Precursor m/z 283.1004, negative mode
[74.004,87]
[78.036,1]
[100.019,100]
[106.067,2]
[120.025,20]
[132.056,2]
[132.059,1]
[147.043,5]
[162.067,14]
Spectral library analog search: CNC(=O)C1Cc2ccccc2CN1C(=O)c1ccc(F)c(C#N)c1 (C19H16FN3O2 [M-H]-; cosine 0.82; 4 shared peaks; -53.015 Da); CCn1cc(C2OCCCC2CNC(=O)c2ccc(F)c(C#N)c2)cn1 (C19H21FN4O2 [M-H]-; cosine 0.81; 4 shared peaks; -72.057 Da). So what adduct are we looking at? [M-H]-. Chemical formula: C15H13FN4O. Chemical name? 3-cyano-N-(3-cyclopropyl-4-methyl-1H-pyrazol-5-yl)-4-fluorobenzamide. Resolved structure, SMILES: Cc1c(C2CC2)n[nH]c1NC(=O)c1ccc(F)c(C#N)c1. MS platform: Bruker timsTOF Pro 2. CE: 60 eV. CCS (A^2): 167.5.
